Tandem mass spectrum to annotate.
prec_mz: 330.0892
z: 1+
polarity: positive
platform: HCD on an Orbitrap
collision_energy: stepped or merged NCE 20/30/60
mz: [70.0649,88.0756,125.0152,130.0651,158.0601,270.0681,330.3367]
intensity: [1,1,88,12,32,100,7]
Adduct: [M+H]+
Neutral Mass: 329.0819
Precursor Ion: C18H17ClNO3+
Fragments: 270.0681 C16H13ClNO+; 158.0601 C10H8NO+; 130.0651 C9H8N+; 125.0152 C7H6Cl+
Diagnostic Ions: 125.0152 = chlorobenzyl
Formula: C18H16ClNO3
Groups: lactam; ketone; alcohol; benzene ring; aryl chloride
Smiles: c1ccc(Cl)c(CN2C(=O)C(O)(CC(C)=O)c3ccccc32)c1
